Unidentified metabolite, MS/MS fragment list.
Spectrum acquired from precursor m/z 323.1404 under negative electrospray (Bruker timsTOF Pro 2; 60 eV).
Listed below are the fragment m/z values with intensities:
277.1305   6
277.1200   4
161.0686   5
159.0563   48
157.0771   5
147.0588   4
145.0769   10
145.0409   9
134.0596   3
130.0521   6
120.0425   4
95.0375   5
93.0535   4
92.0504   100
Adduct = [M-H]-
Neutral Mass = 324.1474
Fragments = 159.0563 C9H7N2O-; 157.0771 C10H9N2-; 145.0769 C9H9N2-; 145.0409 C8H5N2O-; 92.0504 C6H6N-
Formula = C19H20N2O3
Smiles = Cc1ccc(C(=O)N2CCC(c3ccccc3C(=O)O)CC2)cn1
